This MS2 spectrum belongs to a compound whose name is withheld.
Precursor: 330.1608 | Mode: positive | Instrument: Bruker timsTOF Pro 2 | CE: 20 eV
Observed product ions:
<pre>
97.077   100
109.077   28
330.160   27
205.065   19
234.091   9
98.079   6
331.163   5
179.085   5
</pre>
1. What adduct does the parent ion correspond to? [M+H]+
2. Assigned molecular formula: C13H23N5O3S
3. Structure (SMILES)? Cc1c(CNC(=O)N2CCCN(S(C)(=O)=O)CC2)cnn1C
